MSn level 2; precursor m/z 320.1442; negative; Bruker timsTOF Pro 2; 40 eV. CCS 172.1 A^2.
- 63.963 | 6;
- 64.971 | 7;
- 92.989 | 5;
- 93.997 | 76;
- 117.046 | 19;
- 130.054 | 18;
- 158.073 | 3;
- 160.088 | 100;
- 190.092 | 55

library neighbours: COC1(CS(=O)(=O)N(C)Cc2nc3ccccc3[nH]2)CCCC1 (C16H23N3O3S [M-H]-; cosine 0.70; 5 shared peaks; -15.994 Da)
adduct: [M-H]-
candidate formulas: C14H17F2N7 (+0.4 ppm), C16H23N3O2S (+1.2 ppm), C15H25ClFNO3 (+2.4 ppm), C13H22ClF2N5 (-5.3 ppm); 32 CHNOPSFCl formulas within 10 ppm
formula: C16H23N3O2S
groups: sulfonamide, benzene ring, imidazole
smiles: C1CCCC1CCS(=O)(=O)N(C)Cc1nc2ccccc2[nH]1
